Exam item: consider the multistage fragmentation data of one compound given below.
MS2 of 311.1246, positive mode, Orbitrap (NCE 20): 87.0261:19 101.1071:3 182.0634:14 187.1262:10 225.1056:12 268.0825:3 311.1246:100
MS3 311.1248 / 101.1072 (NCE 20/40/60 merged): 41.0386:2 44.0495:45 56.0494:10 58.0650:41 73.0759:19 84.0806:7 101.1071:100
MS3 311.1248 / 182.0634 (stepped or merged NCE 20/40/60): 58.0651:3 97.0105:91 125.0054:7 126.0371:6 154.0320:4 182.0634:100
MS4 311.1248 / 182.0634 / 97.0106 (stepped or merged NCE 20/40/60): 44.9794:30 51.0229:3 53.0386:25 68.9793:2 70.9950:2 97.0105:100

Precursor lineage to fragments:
C15H23N2OS2+, minus C10H10OS2 gives C5H13N2+
C15H23N2OS2+, minus C6H11NS gives C9H12NOS+, minus C4H7NO gives C5H5S+
- State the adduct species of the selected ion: [M+H]+
- Suggest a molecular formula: C15H22N2OS2
- Molecular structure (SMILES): O=C(Cc1ccsc1)N1CCCN(C2CCSC2)CC1
